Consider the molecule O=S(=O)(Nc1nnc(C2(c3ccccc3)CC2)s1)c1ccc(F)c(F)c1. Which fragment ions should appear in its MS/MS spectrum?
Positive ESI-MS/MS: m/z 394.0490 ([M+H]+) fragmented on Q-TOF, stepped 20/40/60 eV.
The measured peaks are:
tall (>30%): 174.0382 394.0489
medium (5-30%): 130.0653 143.0732 147.0274 149.0422 176.0542 216.0595 217.0665
short (<5%): 103.0550 113.0211 115.0547 117.0704 128.0622 129.0578 129.0712 142.0655 148.0219 157.0767 202.0439
CCS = 278.1
